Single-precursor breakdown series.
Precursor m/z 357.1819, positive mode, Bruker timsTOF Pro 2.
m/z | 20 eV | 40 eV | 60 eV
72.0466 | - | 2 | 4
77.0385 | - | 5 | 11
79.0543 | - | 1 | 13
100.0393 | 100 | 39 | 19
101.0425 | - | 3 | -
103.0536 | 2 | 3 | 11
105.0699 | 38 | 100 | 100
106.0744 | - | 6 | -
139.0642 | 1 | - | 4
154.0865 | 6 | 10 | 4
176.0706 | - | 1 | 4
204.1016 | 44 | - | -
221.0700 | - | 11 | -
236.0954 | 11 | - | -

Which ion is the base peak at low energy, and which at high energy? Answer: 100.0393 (C4H6NO2+) and 105.0699 (C8H9+), respectively.
{"adduct": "[M+H]+", "fragments": "204.1016 C12H14NO2+; 154.0865 C8H12NO2+; 105.0699 C8H9+; 103.0536 C8H7+; 100.0393 C4H6NO2+; 79.0543 C6H7+; 77.0385 C6H5+", "formula": "C20H24N2O4", "smiles": "COc1ccc(OC)c(NC(=O)CCC(=O)NC(C)c2ccccc2)c1"}
